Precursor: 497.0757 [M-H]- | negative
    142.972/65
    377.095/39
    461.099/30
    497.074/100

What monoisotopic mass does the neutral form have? 498.0839. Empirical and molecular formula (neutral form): C25H23ClN2O3S2. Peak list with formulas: 461.099 C25H21N2O3S2-; 142.972 C6H4ClS-. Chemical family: Oxazinanes / Morpholines. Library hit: GNE-140. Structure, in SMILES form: O=C1NC(c2ccc(N3CCOCC3)cc2)(c2ccsc2)CC(O)=C1Sc1ccccc1Cl. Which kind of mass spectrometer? Orbitrap ID-X. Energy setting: 45% (normalized).
